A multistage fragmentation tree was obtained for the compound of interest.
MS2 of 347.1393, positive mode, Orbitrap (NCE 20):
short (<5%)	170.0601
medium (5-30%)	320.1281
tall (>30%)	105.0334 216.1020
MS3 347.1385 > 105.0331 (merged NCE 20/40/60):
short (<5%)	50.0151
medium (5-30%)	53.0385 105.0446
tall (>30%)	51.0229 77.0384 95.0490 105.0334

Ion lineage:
C21H19N2O3+ -(C14H14N2O2)-> C7H5O+
- Ion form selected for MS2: [M+H]+
- Formula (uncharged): C21H18N2O3
- Structure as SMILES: CCOC(=O)CC1(C#N)c2ccccc2C=CN1C(=O)c1ccccc1
